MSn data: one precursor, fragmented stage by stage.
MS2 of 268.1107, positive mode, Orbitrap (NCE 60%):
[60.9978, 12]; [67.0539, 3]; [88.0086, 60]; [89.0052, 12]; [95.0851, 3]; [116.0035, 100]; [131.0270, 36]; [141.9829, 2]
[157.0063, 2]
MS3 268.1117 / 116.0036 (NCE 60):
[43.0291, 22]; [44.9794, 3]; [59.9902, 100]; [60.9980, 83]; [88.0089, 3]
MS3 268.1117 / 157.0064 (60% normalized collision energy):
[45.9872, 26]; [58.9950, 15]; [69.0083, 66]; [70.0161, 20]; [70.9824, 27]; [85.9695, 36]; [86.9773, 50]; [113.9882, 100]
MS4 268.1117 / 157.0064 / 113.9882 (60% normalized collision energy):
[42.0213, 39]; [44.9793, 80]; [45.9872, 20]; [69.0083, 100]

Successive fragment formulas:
C12H18N3O2S+, minus C9H14NO gives C3H4N2OS+
C12H18N3O2S+, minus C7H13N gives C5H5N2O2S+, minus C2H3O gives C3H2N2OS+
- Ionization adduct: [M+H]+
- Molecular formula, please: C12H17N3O2S
- Proposed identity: 1-[(cyclohex-3-en-1-yl)methyl]-3-(5-methoxy-1,3-thiazol-2-yl)urea
- SMILES: COc1cnc(NC(=O)NCC2CC=CCC2)s1
